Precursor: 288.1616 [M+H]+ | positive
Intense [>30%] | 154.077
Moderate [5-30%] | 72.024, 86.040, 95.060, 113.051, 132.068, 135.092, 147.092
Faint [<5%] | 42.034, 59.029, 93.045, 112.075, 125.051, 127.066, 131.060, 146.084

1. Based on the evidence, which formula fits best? C15H18FN5
2. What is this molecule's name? 4-[3-(4,6-dimethylpyrimidin-2-yl)azetidin-1-yl]-5-fluoro-2,6-dimethylpyrimidine
3. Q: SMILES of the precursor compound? c1(C2CN(c3nc(C)nc(C)c3F)C2)nc(C)cc(C)n1
4. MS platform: Orbitrap ID-X
5. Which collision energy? NCE 60%
